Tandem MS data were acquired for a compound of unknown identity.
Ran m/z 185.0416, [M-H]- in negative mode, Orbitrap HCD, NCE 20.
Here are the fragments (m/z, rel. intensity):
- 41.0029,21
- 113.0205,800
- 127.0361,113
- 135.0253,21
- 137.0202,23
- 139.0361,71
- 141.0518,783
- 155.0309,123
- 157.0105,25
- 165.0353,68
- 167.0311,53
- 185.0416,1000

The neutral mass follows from [M-H]- as 185.0416 + 1.0073 = 186.0489 Da.
Searched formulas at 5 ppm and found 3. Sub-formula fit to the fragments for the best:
C9H8F2O2 -1.9 ppm, 99%
C4H9ClF2N4 +2.7 ppm, 0%
C12H7FO +4.2 ppm, 1%
C9H8F2O2 accounts for m/z 113.0205 as C6H3F2-, something the runner-up C12H7FO cannot do.
Highest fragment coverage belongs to C9H8F2O2, which deviates by -1.9 ppm and has RDBE 5.
The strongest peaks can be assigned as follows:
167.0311 C9H5F2O-, loss of water (H2O)
165.0353 C9H6FO2-, loss of hydrogen fluoride (FH)
141.0518 C8H7F2-, loss of carbon dioxide (CO2)
139.0361 C8H5F2-, loss of formic acid (or H2O + CO) (CH2O2)
127.0361 C7H5F2-, loss of C2H2O2
113.0205 C6H3F2-, loss of C3H4O2
So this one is 3,4-Difluorohydrocinnamic acid, C9H8F2O2, with SMILES O=C(O)CCc1ccc(F)c(F)c1.
